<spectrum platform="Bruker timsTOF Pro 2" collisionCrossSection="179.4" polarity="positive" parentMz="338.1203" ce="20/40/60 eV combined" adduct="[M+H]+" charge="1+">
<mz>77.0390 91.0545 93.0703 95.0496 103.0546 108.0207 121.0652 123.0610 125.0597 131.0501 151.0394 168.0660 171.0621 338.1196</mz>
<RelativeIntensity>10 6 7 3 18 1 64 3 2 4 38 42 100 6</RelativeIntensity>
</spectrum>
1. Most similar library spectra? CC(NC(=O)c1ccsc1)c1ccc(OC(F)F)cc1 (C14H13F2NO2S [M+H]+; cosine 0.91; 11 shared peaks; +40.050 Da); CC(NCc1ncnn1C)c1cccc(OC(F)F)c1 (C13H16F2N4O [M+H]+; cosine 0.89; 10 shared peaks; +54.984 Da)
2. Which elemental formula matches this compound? C17H17F2NO4
3. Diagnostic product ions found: 91.0545 = benzyl/tropylium; 77.0390 = phenyl
4. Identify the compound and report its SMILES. COc1ccc(C(=O)NC(C)c2ccc(OC(F)F)cc2)c(O)c1
5. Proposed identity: N-{1-[4-(difluoromethoxy)phenyl]ethyl}-2-hydroxy-4-methoxybenzamide
